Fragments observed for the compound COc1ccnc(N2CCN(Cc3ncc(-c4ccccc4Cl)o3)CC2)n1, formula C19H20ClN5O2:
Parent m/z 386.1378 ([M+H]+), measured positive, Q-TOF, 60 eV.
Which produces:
strong (>30%): 137.016 152.083 178.099
medium (5-30%): 82.066 [C5H8N+] 95.061 [C5H7N2+] 96.045 101.040 102.047 109.041 [C5H5N2O+] 126.067 [C5H8N3O+] 138.067 138.996 150.068 150.104
weak (<5%): 124.088 [C6H10N3+] 163.075
CCS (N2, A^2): 192.3
